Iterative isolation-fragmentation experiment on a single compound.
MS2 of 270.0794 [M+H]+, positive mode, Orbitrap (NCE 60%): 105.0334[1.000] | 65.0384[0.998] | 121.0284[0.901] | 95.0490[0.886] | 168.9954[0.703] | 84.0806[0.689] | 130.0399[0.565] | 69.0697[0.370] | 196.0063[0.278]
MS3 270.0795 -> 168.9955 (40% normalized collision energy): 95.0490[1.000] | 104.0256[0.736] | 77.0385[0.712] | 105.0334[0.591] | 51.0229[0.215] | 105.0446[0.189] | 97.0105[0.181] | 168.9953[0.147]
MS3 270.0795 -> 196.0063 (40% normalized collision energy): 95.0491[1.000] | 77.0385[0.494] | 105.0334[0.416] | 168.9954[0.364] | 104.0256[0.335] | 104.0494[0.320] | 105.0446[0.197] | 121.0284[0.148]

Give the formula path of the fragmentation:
C12H16NO4S+ -(C5H11NO)-> C7H5O3S+
C12H16NO4S+ -(C4H10O)-> C8H6NO3S+
From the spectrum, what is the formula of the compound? C12H15NO4S. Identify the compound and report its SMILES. O=C(O)c1ccccc1S(=O)(=O)N1CCCCC1. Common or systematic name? 2-(piperidin-1-ylsulfonyl)benzoic acid.
